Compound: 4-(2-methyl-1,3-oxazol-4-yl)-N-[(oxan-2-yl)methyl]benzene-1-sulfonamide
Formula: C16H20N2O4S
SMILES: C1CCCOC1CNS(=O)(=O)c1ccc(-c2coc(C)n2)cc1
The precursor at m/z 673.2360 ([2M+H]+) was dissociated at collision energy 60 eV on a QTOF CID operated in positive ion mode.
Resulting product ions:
Dominant [> 30 %]: 81.070 [C6H9+],158.061 [C10H8NO+],174.056,222.023 [C10H8NO3S+],239.048 [C10H11N2O3S+]
Intermediate [5–30 %]: 79.054 [C6H7+],98.097 [C6H12N+],160.076 [C10H10NO+],224.017,240.032,337.122 [C16H21N2O4S+]
Minor [≤ 5 %]: 85.065 [C5H9O+],99.080 [C6H11O+]
CCS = 262.6
